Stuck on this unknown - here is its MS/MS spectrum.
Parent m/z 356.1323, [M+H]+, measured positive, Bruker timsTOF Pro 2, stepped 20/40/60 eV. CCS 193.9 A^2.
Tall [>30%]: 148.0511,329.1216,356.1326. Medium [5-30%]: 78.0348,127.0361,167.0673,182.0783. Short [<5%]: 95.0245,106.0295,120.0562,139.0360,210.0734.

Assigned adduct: [M+H]+. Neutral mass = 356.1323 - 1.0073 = 355.1250 Da.
Elemental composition C18H15F2N5O (+1.6 ppm, RDBE 13), picked from 76 formulas within 10 ppm.
Fragment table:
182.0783 C10H10F2N+, loss of C8H6N4O
167.0673 C10H9F2+, loss of C8H7N5O
127.0361 C7H5F2+, loss of C11H11N5O
106.0295 C6H4NO+, loss of C12H12F2N4
Candidate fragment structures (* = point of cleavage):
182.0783 *N1CCC(c2c(F)cccc2F)C1
167.0673 *CCC(C*)c1c(F)cccc1F
127.0361 *C(*)c1c(F)cccc1F
106.0295 *C(=O)c1ccc(*)nc1
Formula C18H15F2N5O - structure O=C(c1ccc(-n2cncn2)nc1)N1CCC(c2c(F)cccc2F)C1.
